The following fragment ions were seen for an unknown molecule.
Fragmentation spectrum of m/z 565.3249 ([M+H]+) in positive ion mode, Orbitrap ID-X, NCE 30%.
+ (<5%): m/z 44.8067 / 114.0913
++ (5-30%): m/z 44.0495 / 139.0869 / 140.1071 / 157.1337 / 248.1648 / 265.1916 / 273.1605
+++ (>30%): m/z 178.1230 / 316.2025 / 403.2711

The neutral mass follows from [M+H]+ as 565.3249 - 1.0073 = 564.3176 Da.
Taking C28H44N4O8 from the 140 candidates at 5 ppm (+3.0 ppm error, RDBE 9).
The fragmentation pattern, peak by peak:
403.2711 C22H35N4O3+, loss of an anhydrohexose (C6H10O5)
316.2025 C18H26N3O2+, loss of C10H19NO6
273.1605 C16H21N2O2+, loss of C12H24N2O6
265.1916 C15H25N2O2+, loss of C13H20N2O6
178.1230 C11H16NO+, loss of C17H29N3O7
Fragment-to-structure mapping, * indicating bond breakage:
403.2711 *Oc1n[nH]c(C(C)C)c1Cc1ccc(OCCCNCC(C)(C)C(N)=O)cc1C
316.2025 *CNCCCOc1ccc(Cc2c(O*)n[nH]c2C(C)C)c(C)c1
273.1605 *CCOc1ccc(Cc2c(O*)n[nH]c2C(C)C)c(C)c1
265.1916 *c1ccc(OCCCNCC(C)(C)C(N)=O)cc1C
What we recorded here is Mizagliflozin, with formula C28H44N4O8 and SMILES Cc1cc(OCCCNCC(C)(C)C(N)=O)ccc1Cc1c(OC2OC(CO)C(O)C(O)C2O)n[nH]c1C(C)C.
